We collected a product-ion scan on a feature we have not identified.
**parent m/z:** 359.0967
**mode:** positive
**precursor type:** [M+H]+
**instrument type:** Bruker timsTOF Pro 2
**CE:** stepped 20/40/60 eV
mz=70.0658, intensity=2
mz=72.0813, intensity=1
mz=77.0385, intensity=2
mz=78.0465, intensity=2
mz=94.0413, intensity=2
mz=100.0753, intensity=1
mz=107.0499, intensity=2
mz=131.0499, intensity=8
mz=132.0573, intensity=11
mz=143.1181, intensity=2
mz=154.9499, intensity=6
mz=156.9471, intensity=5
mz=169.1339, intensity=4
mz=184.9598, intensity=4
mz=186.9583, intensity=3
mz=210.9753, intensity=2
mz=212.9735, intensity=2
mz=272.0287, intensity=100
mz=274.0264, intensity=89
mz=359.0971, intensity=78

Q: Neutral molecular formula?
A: C15H23BrN2O3
Q: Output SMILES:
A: Brc1cccc(OCC(O)CN(C)CC(=O)NC(C)C)c1
